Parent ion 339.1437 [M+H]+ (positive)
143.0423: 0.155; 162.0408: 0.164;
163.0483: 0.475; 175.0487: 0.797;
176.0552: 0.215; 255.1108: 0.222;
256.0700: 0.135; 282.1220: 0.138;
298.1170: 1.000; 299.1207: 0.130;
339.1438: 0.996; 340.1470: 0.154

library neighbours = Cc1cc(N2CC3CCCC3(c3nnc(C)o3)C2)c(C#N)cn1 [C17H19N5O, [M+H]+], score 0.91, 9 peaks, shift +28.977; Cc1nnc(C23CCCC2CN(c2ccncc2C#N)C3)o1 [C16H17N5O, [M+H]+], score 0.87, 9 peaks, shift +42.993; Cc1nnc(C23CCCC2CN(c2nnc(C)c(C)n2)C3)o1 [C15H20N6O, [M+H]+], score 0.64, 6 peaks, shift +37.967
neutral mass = 338.1354
candidate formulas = C14H22F3N2O2P (-2.0 ppm), C16H17F3N4O (+2.9 ppm), C11H18N10OS (-6.4 ppm), C9H14F4N10 (+7.5 ppm), C17H23ClN2O3 (-9.7 ppm); 56 CHNOPSFCl formulas within 10 ppm
formula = C16H17F3N4O
fragments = 255.1108 C13H14F3N2+, 175.0487 C7H6F3N2+, 163.0483 C6H6F3N2+, 162.0408 C6H5F3N2+
rdbe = 9
smiles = Cc1nnc(C23CCCC2CN(c2ccncc2C(F)(F)F)C3)o1
instrument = Bruker timsTOF Pro 2
collision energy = 40 eV
ccs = 175.2
